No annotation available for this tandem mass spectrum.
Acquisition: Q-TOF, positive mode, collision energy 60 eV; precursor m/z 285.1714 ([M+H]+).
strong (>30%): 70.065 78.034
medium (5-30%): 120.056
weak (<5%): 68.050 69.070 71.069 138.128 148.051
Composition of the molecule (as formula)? C16H20N4O. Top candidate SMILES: c1ccc(-c2noc(C3CCCN3C3CCCC3)n2)nc1.
